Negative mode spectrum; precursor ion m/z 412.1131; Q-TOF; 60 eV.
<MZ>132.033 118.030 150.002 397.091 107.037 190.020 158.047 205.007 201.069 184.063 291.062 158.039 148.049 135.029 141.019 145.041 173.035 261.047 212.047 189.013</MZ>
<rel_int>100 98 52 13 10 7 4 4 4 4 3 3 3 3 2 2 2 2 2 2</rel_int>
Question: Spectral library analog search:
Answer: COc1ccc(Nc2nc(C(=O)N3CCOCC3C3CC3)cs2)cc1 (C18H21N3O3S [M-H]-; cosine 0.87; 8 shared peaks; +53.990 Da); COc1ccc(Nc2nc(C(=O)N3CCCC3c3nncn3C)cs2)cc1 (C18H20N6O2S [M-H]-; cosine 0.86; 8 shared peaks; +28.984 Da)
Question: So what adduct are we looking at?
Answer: [M-H]-
Question: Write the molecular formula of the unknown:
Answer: C21H20FN3O3S
Question: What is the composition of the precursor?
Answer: C21H19FN3O3S-
Question: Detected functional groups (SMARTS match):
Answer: amide; methoxy; aniline nitrogen; benzene ring; morpholine; thiazole; aryl fluoride
Question: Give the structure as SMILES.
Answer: COc1ccc(Nc2nc(C(=O)N3CCOC(c4ccccc4F)C3)cs2)cc1
